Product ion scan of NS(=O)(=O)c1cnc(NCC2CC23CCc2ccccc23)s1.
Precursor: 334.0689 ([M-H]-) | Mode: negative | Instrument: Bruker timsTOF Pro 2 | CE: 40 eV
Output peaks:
- 61.970 | 0.11 NOS-
- 63.963 | 0.02 O2S-
- 79.981 | 1.00 H2NO2S-
- 95.978 | 0.07 C3N2S-
- 113.006 | 0.03
Ion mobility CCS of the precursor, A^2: 182.0
